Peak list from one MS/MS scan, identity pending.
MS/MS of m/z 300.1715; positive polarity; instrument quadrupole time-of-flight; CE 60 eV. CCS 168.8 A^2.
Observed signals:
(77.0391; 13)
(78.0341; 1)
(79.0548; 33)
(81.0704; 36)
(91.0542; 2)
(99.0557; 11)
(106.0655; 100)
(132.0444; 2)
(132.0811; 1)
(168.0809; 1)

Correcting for [M+H]+, the parent compound comes out at 300.1715 - 1.0073 = 299.1642 Da.
Elemental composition C17H21N3O2 (+2.8 ppm, RDBE 9), picked from 21 formulas within 10 ppm.
Can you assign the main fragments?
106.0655 C7H8N+, loss of C10H14N2O2
99.0557 C4H7N2O+, loss of C13H15NO
81.0704 C6H9+, loss of C11H13N3O2
79.0548 C6H7+, loss of C11H15N3O2
77.0391 C6H5+, loss of C11H17N3O2; phenyl
Proposed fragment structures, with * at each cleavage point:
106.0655 *Cc1ccccc1N*
99.0557 *CN1CCNC1=O
81.0704 *C1CC=CCC1
79.0548 *C1CC=CCC1
The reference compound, O=C(Nc1ccccc1CN1CCNC1=O)C1CC=CCC1, has the formula C17H21N3O2.
